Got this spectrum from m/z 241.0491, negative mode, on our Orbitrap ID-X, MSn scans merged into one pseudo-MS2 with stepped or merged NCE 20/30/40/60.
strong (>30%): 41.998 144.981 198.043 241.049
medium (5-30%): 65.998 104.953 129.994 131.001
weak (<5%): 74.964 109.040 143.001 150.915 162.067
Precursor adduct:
[M-H]-
Calc. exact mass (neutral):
242.0571
Composition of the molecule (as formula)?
C9H11ClN4O2
Can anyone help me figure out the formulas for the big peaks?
198.043 C8H9ClN3O-; 144.981 C4H2ClN2O2-; 131.001 C4H4ClN2O-
What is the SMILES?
N=C1CCCN1Cc1nc(O)nc(O)c1Cl
What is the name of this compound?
Tipiracil
